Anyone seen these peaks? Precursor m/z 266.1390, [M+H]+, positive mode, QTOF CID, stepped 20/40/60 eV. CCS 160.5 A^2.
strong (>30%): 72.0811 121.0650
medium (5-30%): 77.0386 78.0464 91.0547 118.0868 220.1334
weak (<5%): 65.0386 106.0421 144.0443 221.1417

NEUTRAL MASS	265.1314
PRECURSOR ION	C14H20NO4+
FRAGMENTS	220.1334 C13H18NO2+, 121.0650 C8H9O+, 118.0868 C5H12NO2+, 106.0421 C7H6O+, 91.0547 C7H7+, 78.0464 C6H6+, 77.0386 C6H5+, 72.0811 C4H10N+
NEUTRAL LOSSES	CH2O2 (formic acid (or H2O + CO)) to 220.1334
DIAGNOSTIC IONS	91.0547 = benzyl/tropylium; 77.0386 = phenyl; 72.0811 = valine immonium
FORMULA	C14H19NO4
RDBE	6
GROUPS	carboxylic acid, amide, methoxy, benzene ring
SMILES	C(=O)(Cc1cccc(OC)c1)NC(C(=O)O)C(C)C
